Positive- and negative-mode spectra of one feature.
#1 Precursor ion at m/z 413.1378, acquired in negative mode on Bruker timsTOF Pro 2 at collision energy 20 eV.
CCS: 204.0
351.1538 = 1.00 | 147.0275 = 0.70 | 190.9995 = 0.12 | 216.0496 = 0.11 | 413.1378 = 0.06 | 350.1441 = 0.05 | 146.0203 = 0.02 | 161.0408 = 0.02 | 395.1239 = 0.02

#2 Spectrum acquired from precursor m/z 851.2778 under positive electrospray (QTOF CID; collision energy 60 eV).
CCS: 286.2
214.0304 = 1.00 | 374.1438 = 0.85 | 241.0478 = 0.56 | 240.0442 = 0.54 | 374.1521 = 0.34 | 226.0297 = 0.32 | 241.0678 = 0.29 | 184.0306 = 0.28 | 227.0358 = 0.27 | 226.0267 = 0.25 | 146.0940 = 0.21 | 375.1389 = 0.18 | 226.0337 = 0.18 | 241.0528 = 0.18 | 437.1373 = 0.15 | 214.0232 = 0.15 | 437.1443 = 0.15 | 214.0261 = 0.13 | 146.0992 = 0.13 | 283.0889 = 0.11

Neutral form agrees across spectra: 414.1451 from 413.1378 as [M-H]-; 414.1443 from 851.2778 as [2M+Na]+.
{"formula": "C22H26N2O2S2", "fragments": "from the [M-H]- precursor, 351.1538 C21H23N2OS-; 350.1441 C21H22N2OS-; 216.0496 C12H10NOS-; 190.9995 C10H7S2-; 147.0275 C9H7S-", "smiles": "CCN(CCNC(=O)c1sc2ccccc2c1CS(C)=O)c1ccccc1C"}
